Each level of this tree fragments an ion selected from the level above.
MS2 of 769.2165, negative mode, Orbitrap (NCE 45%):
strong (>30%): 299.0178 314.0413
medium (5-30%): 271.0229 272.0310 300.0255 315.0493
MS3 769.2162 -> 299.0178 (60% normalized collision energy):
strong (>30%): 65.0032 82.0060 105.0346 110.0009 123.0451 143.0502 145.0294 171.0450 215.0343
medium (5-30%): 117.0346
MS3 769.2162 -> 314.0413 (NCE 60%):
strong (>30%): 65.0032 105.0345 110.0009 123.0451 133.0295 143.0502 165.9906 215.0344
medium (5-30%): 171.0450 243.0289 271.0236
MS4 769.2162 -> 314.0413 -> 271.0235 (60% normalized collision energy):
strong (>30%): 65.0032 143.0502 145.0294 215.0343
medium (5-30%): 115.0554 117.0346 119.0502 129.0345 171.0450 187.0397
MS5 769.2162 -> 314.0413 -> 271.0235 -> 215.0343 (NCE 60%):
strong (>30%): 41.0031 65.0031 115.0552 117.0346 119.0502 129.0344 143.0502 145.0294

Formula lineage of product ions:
C34H41O20- -(C19H34O13)-> C15H7O7-
C34H41O20- -(C18H31O13)-> C16H10O7- -(C2H3O)-> C14H7O6- -(C2O2)-> C12H7O4-
1. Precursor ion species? [M-H]-
2. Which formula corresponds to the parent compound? C34H42O20
3. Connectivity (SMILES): COc1c(O)cc2oc(-c3ccc(O)cc3)c(OC3OC(COC4OC(C)C(O)C(O)C4O)C(O)C(O)C3OC3OC(C)C(O)C(O)C3O)c(=O)c2c1O
